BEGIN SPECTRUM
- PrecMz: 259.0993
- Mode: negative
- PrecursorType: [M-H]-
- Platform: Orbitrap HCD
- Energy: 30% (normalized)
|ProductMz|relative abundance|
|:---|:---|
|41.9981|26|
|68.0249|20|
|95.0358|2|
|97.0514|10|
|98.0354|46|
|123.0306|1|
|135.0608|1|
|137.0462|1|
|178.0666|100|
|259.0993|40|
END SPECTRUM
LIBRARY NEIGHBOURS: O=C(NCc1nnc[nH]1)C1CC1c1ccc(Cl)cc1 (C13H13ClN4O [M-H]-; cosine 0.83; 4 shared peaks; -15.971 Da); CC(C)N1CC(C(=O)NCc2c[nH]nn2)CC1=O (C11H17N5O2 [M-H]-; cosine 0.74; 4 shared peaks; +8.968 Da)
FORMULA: C13H13FN4O
DIAGNOSTIC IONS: 41.9981 = cyanate
NAME: (1R,2R)-2-(4-fluorophenyl)-N-[(4H-1,2,4-triazol-3-yl)methyl]cyclopropane-1-carboxamide
SMILES: O=C(NCc1ncn[nH]1)C1CC1c1ccc(F)cc1
